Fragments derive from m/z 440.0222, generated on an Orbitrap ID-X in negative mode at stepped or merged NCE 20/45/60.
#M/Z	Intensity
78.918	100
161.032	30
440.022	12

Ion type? [M-H]-
Exact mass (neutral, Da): 441.0300
So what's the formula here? C18H15BrF3N3O2
SMILES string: O=C(Cc1ccccc1Br)N1CCN(c2ccnc(C(F)(F)F)c2)C(=O)C1
